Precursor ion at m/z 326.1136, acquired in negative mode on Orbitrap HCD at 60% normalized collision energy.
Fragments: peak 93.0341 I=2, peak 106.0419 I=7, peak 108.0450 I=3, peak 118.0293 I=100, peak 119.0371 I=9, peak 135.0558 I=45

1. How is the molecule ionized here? [M-H]-
2. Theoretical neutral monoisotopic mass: 327.1219
3. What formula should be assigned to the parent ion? C17H16N3O4-
4. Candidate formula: C17H17N3O4
5. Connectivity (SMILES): Cc1ccc(NC(=O)NN=Cc2ccc(OCC(=O)O)cc2)cc1
